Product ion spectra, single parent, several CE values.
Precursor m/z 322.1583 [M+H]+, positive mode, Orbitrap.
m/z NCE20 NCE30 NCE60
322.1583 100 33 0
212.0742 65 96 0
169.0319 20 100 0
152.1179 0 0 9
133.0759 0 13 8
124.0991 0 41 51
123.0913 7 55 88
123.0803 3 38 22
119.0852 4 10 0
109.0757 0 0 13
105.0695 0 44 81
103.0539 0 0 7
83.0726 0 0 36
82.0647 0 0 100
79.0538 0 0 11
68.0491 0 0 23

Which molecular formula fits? C16H23N3O2S
Enter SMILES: Cc1ccc(C)c(S(=O)(=O)N(C)Cc2c(C)nn(C)c2C)c1
Name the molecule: N,2,5-trimethyl-N-[(1,3,5-trimethyl-1H-pyrazol-4-yl)methyl]benzenesulfonamide
